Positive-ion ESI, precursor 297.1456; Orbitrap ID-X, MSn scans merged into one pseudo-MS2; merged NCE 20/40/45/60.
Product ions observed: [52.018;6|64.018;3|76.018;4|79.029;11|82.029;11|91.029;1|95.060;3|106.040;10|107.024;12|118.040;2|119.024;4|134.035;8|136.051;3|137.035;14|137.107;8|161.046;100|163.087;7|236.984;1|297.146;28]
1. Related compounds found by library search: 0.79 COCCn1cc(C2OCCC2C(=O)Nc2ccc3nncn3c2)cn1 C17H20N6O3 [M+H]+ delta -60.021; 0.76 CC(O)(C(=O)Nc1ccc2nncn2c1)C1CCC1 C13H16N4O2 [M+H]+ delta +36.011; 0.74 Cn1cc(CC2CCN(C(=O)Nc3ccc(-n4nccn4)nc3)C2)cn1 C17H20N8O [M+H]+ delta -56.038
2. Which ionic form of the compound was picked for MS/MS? [M+H]+
3. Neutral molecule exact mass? 296.1386
4. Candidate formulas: C15H24N2S2 (+0.8 ppm), C15H16N6O (-0.8 ppm), C20H18F2 (+2.3 ppm), C13H25ClO5 (-2.5 ppm); 16 CHNOPSFCl formulas within 5 ppm
5. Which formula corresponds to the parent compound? C15H16N6O
6. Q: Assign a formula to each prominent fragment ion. 161.046 C7H5N4O+, 134.035 C6H4N3O+, 107.024 C5H3N2O+, 106.040 C5H4N3+, 79.029 C4H3N2+
7. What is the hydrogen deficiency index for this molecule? 11
8. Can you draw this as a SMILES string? Cn1nc2c(c1C(=O)Nc1ccc3ncnn3c1)CCCC2
